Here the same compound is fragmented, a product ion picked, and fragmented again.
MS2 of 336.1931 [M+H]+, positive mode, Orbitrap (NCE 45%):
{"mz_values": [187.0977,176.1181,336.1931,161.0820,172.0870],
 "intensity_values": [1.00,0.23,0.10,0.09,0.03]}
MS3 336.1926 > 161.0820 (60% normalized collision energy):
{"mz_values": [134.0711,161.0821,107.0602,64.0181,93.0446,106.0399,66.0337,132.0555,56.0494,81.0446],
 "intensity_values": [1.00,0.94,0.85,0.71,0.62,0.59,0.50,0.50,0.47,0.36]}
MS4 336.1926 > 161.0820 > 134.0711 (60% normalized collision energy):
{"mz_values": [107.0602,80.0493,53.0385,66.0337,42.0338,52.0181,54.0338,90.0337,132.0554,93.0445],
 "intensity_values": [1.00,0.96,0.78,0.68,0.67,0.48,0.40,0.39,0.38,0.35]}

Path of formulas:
C18H22N7+ -(C10H13N3)-> C8H9N4+ -(CHN)-> C7H8N3+
Suggest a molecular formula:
C18H21N7
Which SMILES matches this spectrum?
Cc1nc(C2CC2)cc(N2CCN(c3nccn4nccc34)CC2)n1
Identify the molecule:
4-cyclopropyl-2-methyl-6-(4-{pyrazolo[1,5-a]pyrazin-4-yl}piperazin-1-yl)pyrimidine
